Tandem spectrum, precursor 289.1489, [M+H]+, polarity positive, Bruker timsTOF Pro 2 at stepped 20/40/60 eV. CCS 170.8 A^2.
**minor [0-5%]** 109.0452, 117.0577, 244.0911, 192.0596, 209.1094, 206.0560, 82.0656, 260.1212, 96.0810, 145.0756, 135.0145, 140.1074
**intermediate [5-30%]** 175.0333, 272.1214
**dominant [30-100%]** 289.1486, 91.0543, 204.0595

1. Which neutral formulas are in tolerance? C11H23ClF2N2O2 (0.0 ppm), C15H20N4S (+2.6 ppm), C17H18F2N2 (-7.6 ppm); 18 CHNOPSFCl formulas within 10 ppm
2. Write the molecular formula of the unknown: C15H20N4S
3. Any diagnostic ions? 91.0543 = benzyl/tropylium
4. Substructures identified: primary amine; benzene ring; pyrrolidine
5. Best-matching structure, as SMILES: c1(Cc2nnc(N3CCC(C)(CN)C3)s2)ccccc1
